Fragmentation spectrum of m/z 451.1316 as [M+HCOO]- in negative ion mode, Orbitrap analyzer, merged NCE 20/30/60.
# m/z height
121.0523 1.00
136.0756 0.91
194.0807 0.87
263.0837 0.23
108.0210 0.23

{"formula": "C23H22N2O3S", "groups": "amide, methoxy, benzene ring, indole, thiophene", "smiles": "COc1ccc(OCC(=O)N(C)C(c2cccs2)c2c[nH]c3ccccc23)cc1"}
